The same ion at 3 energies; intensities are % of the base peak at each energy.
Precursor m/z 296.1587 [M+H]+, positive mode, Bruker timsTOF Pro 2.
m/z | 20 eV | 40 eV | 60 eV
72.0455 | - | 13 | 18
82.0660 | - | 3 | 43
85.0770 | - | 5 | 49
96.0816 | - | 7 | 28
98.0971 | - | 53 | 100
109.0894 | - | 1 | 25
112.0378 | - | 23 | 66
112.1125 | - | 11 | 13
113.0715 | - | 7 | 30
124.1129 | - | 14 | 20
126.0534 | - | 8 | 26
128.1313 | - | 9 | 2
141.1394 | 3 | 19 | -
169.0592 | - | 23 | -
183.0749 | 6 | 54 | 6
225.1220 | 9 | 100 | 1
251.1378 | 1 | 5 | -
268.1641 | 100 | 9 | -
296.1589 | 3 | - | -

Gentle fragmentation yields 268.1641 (C11H21F3N3O+) as the main ion, while stronger fragmentation makes 98.0971 (C6H12N+) the main ion.
Dominant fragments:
268.1641 C11H21F3N3O+; 225.1220 C9H16F3N2O+; 183.0749 C6H10F3N2O+; 169.0592 C5H8F3N2O+; 141.1394 C8H17N2+; 124.1129 C8H14N+; 113.0715 C5H9N2O+; 112.1125 C7H14N+
Which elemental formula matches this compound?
C12H20F3N3O2
Which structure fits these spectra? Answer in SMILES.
CC(C)CC1C(=O)NCCN1CC(=O)NCC(F)(F)F
